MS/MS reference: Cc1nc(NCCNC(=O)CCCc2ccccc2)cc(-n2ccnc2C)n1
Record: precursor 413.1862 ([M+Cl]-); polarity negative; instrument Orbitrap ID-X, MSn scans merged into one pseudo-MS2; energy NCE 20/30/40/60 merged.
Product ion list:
| m/z | rel. int. |
|---|---|
| 58.0296 | 5 |
| 65.0144 | 9 |
| 81.0457 | 11 |
| 106.0411 | 5 |
| 173.0831 | 4 |
| 188.0937 | 66 |
| 202.1095 | 9 |
| 214.1096 | 3 |
| 231.1360 | 100 |
| 377.2090 | 80 |
| 413.1867 | 21 |
